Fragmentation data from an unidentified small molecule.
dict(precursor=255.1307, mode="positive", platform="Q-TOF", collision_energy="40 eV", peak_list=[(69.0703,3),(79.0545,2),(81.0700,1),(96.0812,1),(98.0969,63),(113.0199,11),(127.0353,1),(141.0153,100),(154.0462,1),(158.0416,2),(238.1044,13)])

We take [M+H]+, so the intact neutral weighs 255.1307 - 1.0073 = 254.1234 Da.
15 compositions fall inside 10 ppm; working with C13H16F2N2O (+1.4 ppm; RDBE 6).
Candidate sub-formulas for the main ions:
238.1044 C13H14F2NO+, loss of ammonia (H3N)
141.0153 C7H3F2O+, loss of C6H14N2
113.0199 C6H3F2+, loss of C7H14N2O
98.0969 C6H12N+, loss of C7H5F2NO
Substructures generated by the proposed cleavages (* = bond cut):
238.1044 *CCC(C)C(C*)NC(=O)c1cc(F)ccc1F
141.0153 *C(=O)c1cc(F)ccc1F
113.0199 *c1cc(F)ccc1F
98.0969 *C1CNCCC1C
Note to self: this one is CC1CCNCC1NC(=O)c1cc(F)ccc1F, C13H16F2N2O.
